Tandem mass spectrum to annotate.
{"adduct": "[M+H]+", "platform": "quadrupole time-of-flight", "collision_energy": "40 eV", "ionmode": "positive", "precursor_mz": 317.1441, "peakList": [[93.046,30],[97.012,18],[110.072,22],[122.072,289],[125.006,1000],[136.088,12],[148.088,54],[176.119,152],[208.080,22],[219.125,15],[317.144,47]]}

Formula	C16H20N4OS
Smiles	Cc1nccc(N2CCC(NC(=O)c3ccc(C)s3)CC2)n1
